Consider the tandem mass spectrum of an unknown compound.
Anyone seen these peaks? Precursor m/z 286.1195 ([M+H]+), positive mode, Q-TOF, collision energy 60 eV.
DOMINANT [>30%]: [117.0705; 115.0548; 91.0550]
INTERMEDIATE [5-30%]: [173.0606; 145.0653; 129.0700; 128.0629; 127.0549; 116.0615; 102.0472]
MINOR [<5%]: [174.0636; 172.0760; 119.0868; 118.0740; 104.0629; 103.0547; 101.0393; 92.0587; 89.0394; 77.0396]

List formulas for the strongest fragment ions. 173.0606 C11H9O2+, 172.0760 C11H10NO+, 145.0653 C10H9O+, 128.0629 C10H8+, 127.0549 C10H7+, 117.0705 C9H9+, 115.0548 C9H7+, 102.0472 C8H6+. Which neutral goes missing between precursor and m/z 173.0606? C4H7N3O. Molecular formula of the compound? C15H15N3O3. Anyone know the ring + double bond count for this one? 10. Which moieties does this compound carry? amide, benzene ring, furan. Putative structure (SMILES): CCc1nonc1NC(=O)c1oc2ccc(C)cc2c1C.
